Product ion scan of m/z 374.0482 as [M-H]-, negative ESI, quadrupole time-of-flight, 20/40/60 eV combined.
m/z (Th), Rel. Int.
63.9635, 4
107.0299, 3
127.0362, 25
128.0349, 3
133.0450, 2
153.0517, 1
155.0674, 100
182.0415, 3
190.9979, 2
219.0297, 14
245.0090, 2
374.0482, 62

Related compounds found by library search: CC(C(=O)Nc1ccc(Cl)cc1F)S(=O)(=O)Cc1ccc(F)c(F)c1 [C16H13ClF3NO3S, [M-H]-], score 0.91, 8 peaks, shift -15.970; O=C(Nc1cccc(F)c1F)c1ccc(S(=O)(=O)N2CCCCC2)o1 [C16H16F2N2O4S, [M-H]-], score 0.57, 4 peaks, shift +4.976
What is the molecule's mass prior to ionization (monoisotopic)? 375.0552
Formula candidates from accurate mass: C16H13F4NO3S (+0.7 ppm), C11H16F3N3O4S2 (+5.4 ppm), C15H15F2NO6S (-8.9 ppm), C19H10FN5OS (-9.4 ppm); 159 CHNOPSFCl formulas within 10 ppm
Which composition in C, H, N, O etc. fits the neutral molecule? C16H13F4NO3S
Note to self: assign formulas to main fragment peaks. 219.0297 C9H9F2O2S-, 127.0362 C7H5F2-, 107.0299 C7H4F-, 63.9635 O2S-
Degrees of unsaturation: 9
Connectivity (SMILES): CC(C(=O)Nc1cc(F)ccc1F)S(=O)(=O)Cc1ccc(F)c(F)c1
